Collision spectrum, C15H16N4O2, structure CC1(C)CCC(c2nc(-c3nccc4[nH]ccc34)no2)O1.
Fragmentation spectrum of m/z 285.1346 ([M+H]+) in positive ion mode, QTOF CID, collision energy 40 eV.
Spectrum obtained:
dominant at m/z 81.0704	117.0452	144.0560	159.0669.
intermediate at m/z 79.0547	99.0808.
minor at m/z 77.0392	160.0510	187.0614	285.1353.
Ion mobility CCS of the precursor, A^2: 170.6
